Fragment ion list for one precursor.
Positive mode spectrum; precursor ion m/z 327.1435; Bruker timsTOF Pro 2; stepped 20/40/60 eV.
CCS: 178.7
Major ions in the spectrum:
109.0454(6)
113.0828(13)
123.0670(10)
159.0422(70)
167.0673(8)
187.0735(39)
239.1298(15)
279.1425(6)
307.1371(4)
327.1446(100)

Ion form [M+H]+; neutral M computed as 327.1435 - 1.0073 = 326.1362.
Taking C15H17F3N4O from the 46 candidates at 10 ppm (+2.4 ppm error, RDBE 8).
Interpretation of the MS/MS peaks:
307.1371 C15H17F2N4O+, loss of hydrogen fluoride (FH)
187.0735 C10H10F3+, loss of C5H8N4O
123.0670 C5H7N4+, loss of C10H11F3O
113.0828 C4H9N4+, loss of C11H9F3O
Portions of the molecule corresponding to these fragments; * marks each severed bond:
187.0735 *C(C)(C)c1cccc(C(F)(F)F)c1
113.0828 *Nc1nc(C)n(C)n1
Answer: N-(1,5-dimethyl-1H-1,2,4-triazol-3-yl)-2-methyl-2-[3-(trifluoromethyl)phenyl]propanamide; C15H17F3N4O; Cc1nc(NC(=O)C(C)(C)c2cccc(C(F)(F)F)c2)nn1C
